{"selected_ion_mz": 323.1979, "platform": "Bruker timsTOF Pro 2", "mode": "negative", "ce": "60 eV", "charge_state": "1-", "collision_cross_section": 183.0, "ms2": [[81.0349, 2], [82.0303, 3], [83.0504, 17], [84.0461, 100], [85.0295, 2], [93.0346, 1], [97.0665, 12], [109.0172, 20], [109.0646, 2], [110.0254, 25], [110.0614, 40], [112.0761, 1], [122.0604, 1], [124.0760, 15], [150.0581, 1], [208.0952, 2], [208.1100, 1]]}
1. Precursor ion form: [M-H]-
2. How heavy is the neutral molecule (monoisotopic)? 324.2049
3. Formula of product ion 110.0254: C5H4NO2-
4. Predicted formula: C17H28N2O4
5. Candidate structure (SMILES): O=C(NC1CCCOCC1)C1CC1C(=O)NC1CCCOCC1
